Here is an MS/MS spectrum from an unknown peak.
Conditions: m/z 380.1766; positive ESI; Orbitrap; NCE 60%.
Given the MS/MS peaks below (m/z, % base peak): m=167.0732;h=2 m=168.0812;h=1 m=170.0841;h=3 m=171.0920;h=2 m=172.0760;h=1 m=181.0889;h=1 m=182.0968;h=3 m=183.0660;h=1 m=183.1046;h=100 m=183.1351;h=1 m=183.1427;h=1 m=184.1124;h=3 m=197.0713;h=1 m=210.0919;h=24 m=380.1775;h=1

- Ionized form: [M+H]+
- Neutral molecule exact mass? 379.1685
- What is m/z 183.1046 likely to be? C13H13N+
- Predicted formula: C25H21N3O
- How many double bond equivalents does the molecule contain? 17
- Functional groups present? amide, benzene ring, pyridine
- Identify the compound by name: Wnt-C59
- SMILES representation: Cc1cc(-c2ccc(CC(=O)Nc3ccc(-c4cccnc4)cc3)cc2)ccn1
